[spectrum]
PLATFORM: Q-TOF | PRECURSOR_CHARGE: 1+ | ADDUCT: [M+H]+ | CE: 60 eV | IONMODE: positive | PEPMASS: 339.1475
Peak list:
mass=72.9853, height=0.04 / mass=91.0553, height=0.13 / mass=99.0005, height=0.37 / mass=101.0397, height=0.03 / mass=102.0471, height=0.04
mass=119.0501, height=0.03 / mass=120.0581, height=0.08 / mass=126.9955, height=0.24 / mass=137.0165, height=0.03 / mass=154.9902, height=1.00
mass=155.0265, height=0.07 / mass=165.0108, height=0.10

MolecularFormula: C17H23ClN2O3
Which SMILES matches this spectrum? CCOc1cc(Cl)ccc1C(=O)N1CCC(N2CCOCC2)C1
